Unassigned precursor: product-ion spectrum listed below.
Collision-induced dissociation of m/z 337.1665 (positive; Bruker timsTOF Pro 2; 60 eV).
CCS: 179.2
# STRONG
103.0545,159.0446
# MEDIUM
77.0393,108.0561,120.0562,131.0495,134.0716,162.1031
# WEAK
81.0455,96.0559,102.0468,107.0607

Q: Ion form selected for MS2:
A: [M+H]+
Q: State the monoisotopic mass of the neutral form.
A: 336.1586
Q: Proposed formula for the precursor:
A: C19H21N4O2+
Q: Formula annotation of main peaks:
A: 159.0446 C10H7O2+; 131.0495 C9H7O+; 108.0561 C5H6N3+; 103.0545 C8H7+; 77.0393 C6H5+
Q: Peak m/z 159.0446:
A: C10H7O2+
Q: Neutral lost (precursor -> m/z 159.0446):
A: C9H14N4
Q: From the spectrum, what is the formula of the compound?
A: C19H20N4O2
Q: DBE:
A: 12
Q: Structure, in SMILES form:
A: C1C(NC(=O)c2c(C)oc3ccccc23)CCCN1c1cccnn1
